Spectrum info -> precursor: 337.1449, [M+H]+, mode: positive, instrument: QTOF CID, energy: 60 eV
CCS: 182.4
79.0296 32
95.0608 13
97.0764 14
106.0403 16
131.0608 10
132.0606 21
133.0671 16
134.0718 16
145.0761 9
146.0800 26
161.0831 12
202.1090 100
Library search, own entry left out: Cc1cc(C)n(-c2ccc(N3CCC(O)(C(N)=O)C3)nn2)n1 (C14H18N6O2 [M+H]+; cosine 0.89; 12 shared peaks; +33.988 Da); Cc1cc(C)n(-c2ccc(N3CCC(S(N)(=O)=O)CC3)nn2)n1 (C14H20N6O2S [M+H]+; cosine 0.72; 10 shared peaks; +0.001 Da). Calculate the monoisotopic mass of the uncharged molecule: 336.1368. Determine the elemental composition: C14H20N6O2S. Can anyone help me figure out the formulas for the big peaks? 202.1090 C10H12N5+, 161.0831 C8H9N4+, 134.0718 C7H8N3+, 131.0608 C8H7N2+, 106.0403 C5H4N3+, 97.0764 C5H9N2+, 95.0608 C5H7N2+, 79.0296 C4H3N2+. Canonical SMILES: CNS(=O)(=O)C1CCN(c2ccc(-n3nc(C)cc3C)nn2)C1.
